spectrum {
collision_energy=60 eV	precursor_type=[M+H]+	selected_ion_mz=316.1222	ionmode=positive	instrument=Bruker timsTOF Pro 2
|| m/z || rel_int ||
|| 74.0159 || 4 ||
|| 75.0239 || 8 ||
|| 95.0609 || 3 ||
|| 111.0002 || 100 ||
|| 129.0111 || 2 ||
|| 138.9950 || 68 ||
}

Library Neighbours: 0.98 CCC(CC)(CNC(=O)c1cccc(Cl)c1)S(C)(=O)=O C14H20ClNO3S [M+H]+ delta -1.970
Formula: C17H18ClN3O
Fragments: 138.9950 C7H4ClO+, 111.0002 C6H4Cl+, 75.0239 C6H3+
Smiles: O=C(c1ccc(Cl)cc1)N1CCC(Nc2cccnc2)CC1
